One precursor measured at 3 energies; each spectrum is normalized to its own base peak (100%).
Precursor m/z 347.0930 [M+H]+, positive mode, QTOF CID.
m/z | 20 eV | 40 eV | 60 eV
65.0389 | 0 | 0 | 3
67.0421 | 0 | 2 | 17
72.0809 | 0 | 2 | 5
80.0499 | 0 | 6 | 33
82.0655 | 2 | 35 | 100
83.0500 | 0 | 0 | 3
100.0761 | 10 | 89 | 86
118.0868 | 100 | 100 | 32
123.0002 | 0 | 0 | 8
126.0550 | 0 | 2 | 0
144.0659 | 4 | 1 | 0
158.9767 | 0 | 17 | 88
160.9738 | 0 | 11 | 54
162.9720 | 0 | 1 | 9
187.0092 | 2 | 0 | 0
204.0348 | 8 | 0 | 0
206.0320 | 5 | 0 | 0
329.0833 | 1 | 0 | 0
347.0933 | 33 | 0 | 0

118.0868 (C5H12NO2+) is most intense at low collision energy but is overtaken by 82.0655 (C5H8N+) at high collision energy.
Fragments: 158.9767 C7H5Cl2+, 118.0868 C5H12NO2+, 100.0761 C5H10NO+, 82.0655 C5H8N+, 80.0499 C5H6N+, 67.0421 C4H5N+
Formula: C15H20Cl2N2O3
Smiles: CC(CNC(=O)N1CC(O)CC1CO)c1c(Cl)cccc1Cl
